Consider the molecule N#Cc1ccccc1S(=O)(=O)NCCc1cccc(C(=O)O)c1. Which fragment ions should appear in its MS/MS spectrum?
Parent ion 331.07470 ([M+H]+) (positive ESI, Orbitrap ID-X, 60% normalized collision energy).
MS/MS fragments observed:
103.05397 100 C8H7+
105.06963 68 C8H9+
131.04897 57 C9H7O+
79.05394 33 C6H7+
95.04890 18 C6H7O+
130.03983 14
184.00653 8
120.04425 8
183.02251 6 C7H7N2O2S+
121.06461 6 C8H9O+
77.03836 4 C6H5+
149.05969 3 C9H9O2+
